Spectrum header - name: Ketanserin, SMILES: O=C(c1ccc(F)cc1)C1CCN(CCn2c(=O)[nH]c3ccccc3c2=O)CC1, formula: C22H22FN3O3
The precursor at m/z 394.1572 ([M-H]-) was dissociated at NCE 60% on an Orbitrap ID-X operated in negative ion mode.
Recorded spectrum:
s [> 30 %] at m/z 41.9981 [CNO-],160.0276 [C8H4N2O2-],161.0354 [C8H5N2O2-].
m [5–30 %] at m/z 116.0377 [C7H4N2-],118.0295,145.0407 [C8H5N2O-],174.0430 [C9H6N2O2-],187.0506 [C10H7N2O2-],204.0768 [C10H10N3O2-],394.1593.
